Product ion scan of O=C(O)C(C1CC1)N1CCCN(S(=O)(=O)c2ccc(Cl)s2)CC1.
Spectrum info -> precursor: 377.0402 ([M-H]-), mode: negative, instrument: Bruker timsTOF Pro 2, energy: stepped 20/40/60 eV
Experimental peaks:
strong (>30%): 80.982 [C4HS-] 297.075 [C13H17N2O2S2-] 333.051 [C13H18ClN2O2S2-] 377.041 [C14H18ClN2O4S2-]
medium (5-30%): 94.984 116.958 [C4H2ClS-]
weak (<5%): 79.973 [C4S-]
